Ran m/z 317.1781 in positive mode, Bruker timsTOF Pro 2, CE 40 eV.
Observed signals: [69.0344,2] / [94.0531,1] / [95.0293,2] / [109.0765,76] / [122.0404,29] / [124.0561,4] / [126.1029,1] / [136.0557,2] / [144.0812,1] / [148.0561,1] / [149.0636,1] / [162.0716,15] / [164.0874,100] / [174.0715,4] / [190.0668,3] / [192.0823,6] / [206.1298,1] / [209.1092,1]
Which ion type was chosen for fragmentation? [M+H]+. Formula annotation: C17H21FN4O. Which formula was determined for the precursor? C17H22FN4O+. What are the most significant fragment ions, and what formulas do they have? 192.0823 C11H11FNO+; 190.0668 C11H9FNO+; 174.0715 C11H9FN+; 164.0874 C10H11FN+; 162.0716 C10H9FN+; 124.0561 C7H7FN+; 122.0404 C7H5FN+; 109.0765 C6H9N2+. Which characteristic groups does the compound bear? amide, aniline nitrogen, benzene ring, pyrrolidine, pyrazole, aryl fluoride. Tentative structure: CCc1cc(CNC(=O)C2CCN(c3ccccc3F)C2)[nH]n1.
